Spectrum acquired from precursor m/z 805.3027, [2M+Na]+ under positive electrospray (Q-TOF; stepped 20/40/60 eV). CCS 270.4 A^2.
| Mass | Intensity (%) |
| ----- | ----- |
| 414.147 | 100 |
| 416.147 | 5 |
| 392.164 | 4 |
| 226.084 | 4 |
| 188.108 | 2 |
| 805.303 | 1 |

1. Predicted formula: C19H25N3O4S
2. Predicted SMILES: CC(C)c1cc(CNS(=O)(=O)C2CCCN(C(=O)c3ccccc3)C2)on1
